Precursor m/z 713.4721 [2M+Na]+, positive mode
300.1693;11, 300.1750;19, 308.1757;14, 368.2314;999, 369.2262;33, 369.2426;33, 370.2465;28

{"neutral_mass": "345.2416", "formula": "C20H31N3O2", "smiles": "CC1CN(C)CCN1CC(=O)NCc1ccccc1OC1CCCC1", "instrument": "Bruker timsTOF Pro 2", "collision_energy": "60 eV", "ccs": "279.2"}
